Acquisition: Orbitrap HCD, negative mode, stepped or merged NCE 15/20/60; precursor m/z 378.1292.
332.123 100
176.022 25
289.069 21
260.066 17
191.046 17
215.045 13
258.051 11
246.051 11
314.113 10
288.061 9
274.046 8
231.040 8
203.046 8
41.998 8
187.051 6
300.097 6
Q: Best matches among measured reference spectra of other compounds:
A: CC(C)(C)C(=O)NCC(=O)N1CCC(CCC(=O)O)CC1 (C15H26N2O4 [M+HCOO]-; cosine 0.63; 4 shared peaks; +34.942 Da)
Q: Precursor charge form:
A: [M+HCOO]-
Q: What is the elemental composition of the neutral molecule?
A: C16H19N3O5
Q: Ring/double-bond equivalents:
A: 9
Q: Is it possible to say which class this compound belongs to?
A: Diazines / Pyrimidines and pyrimidine derivatives
Q: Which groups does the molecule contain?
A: lactam, alcohol, methoxy, pyrimidine
Q: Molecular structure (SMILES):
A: COC1=Cc2c(nc3n(c2=O)C(C)C(=O)NC3(O)C(C)C)OC=C1
